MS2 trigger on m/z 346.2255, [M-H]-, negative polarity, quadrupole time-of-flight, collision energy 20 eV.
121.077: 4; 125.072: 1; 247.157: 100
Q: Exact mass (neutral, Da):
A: 347.2321
Q: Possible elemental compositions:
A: C15H30FN5O3 (-1.4 ppm), C18H29N5O2 (+1.9 ppm), C17H34ClN3O2 (-3.4 ppm), C13H29F4N5O (+5.6 ppm), C17H33NO6 (+5.7 ppm); 14 CHNOPSFCl formulas within 10 ppm
Q: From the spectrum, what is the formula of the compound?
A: C18H29N5O2
Q: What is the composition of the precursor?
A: C18H28N5O2-
Q: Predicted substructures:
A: amide, urea, piperidine, pyrimidine
Q: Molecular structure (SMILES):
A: O=C(NC1CCN(C(=O)NC(C)(C)C)CC1)c1cncnc1C(C)C
